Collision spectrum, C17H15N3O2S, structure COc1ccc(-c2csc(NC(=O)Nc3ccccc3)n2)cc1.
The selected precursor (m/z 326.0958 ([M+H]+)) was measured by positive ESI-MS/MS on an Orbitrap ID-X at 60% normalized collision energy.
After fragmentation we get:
**Strong** 150.013,165.037,180.048,192.035 [C9H8N2OS+],207.058 [C10H11N2OS+]
**Medium** 94.065 [C6H8N+],121.064,133.052,149.029 [C8H7NS+],164.040 [C8H8N2S+],218.014 [C10H6N2O2S+],233.038 [C11H9N2O2S+]
**Weak** 105.057,136.075,147.067,148.075,153.036
